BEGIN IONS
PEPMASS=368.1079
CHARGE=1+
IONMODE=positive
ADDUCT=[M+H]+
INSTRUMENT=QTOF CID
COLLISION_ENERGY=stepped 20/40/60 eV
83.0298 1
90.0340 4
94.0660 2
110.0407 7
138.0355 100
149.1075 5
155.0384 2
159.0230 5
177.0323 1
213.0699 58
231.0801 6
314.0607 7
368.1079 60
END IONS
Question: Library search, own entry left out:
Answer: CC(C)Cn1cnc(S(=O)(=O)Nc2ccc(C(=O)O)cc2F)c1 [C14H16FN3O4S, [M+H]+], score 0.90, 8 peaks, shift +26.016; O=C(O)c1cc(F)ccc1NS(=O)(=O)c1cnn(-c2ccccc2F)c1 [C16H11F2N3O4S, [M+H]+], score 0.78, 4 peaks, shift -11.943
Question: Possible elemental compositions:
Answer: C16H18FN3O4S (+1.1 ppm), C12H23ClN5O2PS (+2.1 ppm), C14H22ClNO8 (-7.5 ppm), C15H26ClNO3S2 (-9.9 ppm); 113 CHNOPSFCl formulas within 10 ppm
Question: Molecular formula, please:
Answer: C16H18FN3O4S
Question: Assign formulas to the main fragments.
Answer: 314.0607 C12H13FN3O4S+, 149.1075 C9H13N2+, 138.0355 C7H5FNO+, 110.0407 C6H5FN+, 90.0340 C6H4N+
Question: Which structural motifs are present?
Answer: carboxylic acid, aniline nitrogen, sulfonamide, benzene ring, imidazole, aryl fluoride
Question: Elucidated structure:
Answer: CCc1nc(S(=O)(=O)Nc2ccc(C(=O)O)cc2F)cn1CC1CC1
